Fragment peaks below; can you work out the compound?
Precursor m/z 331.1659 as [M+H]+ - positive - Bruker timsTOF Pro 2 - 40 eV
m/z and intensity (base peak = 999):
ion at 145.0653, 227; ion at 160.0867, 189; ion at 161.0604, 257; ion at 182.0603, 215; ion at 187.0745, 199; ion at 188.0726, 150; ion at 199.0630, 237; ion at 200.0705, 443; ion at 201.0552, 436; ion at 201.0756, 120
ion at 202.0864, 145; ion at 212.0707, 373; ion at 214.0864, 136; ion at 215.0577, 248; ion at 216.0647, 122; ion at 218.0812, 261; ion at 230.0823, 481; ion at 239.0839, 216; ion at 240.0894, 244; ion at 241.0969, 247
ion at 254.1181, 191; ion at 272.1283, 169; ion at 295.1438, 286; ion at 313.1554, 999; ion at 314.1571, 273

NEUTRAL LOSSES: H2O (water) to 313.1554
FORMULA: C18H22N2O4
RDBE: 9
GROUPS: amide, alcohol, benzene ring, pyridine
SMILES: CCC(O)COc1cccc(Oc2ccnc(C(=O)NC)c2)c1C
